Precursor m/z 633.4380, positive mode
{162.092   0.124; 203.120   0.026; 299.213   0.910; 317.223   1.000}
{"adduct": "[2M+H]+", "formula": "C19H28N2O2", "fragments": "317.223 C19H29N2O2+, 299.213 C19H27N2O+, 162.092 C10H12NO+", "smiles": "CC(C)Nc1cccc(C(=O)N2CCC3(O)CCCCC3C2)c1", "instrument": "Bruker timsTOF Pro 2", "collision_energy": "40 eV", "ccs": "258.9"}
